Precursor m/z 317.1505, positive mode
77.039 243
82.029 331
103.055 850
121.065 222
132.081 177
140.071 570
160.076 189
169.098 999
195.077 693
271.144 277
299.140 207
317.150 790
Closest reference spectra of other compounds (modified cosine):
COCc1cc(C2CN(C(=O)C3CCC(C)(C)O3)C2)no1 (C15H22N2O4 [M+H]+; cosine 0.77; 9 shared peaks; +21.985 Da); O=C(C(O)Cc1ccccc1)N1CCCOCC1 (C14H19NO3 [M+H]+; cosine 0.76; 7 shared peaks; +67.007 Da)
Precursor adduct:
[M+H]+
Formula:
C17H20N2O4
Mass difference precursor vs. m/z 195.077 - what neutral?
C8H10O
Structurally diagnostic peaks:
77.039 = phenyl
Which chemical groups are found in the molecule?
amide, alcohol, methoxy, benzene ring
Tentative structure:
COCc1cc(C2CN(C(=O)C(O)Cc3ccccc3)C2)no1
MS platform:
Bruker timsTOF Pro 2
Which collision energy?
stepped 20/40/60 eV
Collision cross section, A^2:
177.2
